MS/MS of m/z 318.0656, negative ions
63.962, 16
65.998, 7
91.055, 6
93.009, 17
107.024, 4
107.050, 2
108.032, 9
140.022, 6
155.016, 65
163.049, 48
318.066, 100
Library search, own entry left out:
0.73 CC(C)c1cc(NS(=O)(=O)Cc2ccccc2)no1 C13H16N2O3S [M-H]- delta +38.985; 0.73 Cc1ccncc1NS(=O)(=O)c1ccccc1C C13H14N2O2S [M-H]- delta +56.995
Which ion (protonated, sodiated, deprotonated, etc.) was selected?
[M-H]-
What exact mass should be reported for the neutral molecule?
319.0739
Candidate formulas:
C8H20Cl2N5O2P (-0.9 ppm), C12H15ClFN3O4 (-2.0 ppm), C13H13N5O3S (-3.2 ppm); 31 CHNOPSFCl formulas within 5 ppm
Proposed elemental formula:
C13H13N5O3S
Label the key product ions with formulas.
91.055 C7H7-, 63.962 O2S-
Please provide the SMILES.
Cc1ccc(S(=O)(=O)Nc2nc3nc(C)cc(=O)n3[nH]2)cc1
Which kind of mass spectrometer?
Orbitrap ID-X
Which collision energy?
merged NCE 20/45/60
